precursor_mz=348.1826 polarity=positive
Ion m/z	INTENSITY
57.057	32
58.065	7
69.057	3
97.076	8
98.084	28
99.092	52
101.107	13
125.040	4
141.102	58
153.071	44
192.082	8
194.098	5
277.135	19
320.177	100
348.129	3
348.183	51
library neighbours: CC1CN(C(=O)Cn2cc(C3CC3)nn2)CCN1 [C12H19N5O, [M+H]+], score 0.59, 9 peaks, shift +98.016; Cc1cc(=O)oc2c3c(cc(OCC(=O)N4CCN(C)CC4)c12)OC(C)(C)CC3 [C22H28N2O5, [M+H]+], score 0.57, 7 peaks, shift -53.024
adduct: [M+H]+
formula: C17H22FN5O2
fragments: 141.102 C7H13N2O+; 101.107 C5H13N2+; 99.092 C5H11N2+; 98.084 C5H10N2+; 57.057 C3H7N+
smiles: CCOc1ccc(-c2cn(CC(=O)N3CCN(C)CC3)nn2)cc1F
instrument: Orbitrap ID-X
collision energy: NCE 15
